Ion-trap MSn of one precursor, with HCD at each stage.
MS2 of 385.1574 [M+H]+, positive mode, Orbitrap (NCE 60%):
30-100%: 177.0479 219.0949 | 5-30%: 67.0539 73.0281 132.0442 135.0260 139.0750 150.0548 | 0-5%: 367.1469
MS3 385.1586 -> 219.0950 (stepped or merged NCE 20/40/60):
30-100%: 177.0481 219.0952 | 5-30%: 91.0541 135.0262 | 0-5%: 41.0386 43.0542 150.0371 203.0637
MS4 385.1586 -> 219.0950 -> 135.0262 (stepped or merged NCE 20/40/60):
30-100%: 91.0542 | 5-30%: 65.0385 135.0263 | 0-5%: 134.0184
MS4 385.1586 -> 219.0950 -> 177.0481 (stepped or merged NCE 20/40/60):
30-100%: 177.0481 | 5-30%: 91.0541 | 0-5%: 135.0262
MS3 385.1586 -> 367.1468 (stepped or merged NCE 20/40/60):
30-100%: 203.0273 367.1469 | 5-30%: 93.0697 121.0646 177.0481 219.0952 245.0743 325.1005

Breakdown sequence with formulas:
C21H25N2O3S+ -(C9H10O3)-> C12H15N2S+ -(C3H6)-> C9H9N2S+
C21H25N2O3S+ -(H2O)-> C21H23N2O2S+
Formula	C21H24N2O3S
Name	3-({[4-(4-isopropylphenyl)-1,3-thiazol-2-yl]amino}carbonyl)bicyclo[2.2.1]heptane-2-carboxylic acid
Smiles	CC(C)c1ccc(-c2csc(NC(=O)C3C4CCC(C4)C3C(=O)O)n2)cc1
